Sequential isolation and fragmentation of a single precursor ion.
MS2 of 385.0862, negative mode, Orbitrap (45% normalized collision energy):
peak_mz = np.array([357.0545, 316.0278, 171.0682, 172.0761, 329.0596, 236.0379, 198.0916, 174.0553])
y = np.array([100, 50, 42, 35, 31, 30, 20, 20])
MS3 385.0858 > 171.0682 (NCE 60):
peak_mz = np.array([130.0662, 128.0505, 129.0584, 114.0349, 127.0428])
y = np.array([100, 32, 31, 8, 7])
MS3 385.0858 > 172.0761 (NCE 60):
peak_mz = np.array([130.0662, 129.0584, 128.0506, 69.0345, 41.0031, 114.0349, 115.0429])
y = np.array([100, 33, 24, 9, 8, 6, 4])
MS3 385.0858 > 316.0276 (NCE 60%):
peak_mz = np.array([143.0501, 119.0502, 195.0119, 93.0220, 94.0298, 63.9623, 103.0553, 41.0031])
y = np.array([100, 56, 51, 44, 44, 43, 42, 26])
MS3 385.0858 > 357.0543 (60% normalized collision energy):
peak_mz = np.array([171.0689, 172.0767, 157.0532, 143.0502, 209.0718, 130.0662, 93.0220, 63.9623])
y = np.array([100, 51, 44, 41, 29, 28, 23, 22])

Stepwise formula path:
C19H17N2O5S- -(C8H8NO4S)-> C11H9NO-
C19H17N2O5S- -(C8H7NO4S)-> C11H10NO-
C19H17N2O5S- -(C2H4)-> C17H13N2O5S-
adduct	[M-H]-
formula	C19H18N2O5S
smiles	Cc1noc(C)c1-c1ccc(S(=O)(=O)Nc2ccc3c(c2)OCCO3)cc1
name	N-(2,3-DIHYDRO-1,4-BENZODIOXIN-6-YL)-4-(3,5-DIMETHYL-1,2-OXAZOL-4-YL)BENZENE-1-SULFONAMIDE
